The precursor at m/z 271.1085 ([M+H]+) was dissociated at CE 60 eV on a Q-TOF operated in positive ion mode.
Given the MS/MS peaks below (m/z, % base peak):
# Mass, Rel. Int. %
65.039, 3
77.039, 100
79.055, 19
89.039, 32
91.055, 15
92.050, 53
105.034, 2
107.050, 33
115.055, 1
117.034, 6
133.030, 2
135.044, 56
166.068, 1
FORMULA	C15H14N2O3
GROUPS	carboxylic acid, amide, benzene ring, pyridine
NAME	3-{[(6-methylpyridin-2-yl)formamido]methyl}benzoic acid
SMILES	Cc1cccc(C(=O)NCc2cccc(C(=O)O)c2)n1
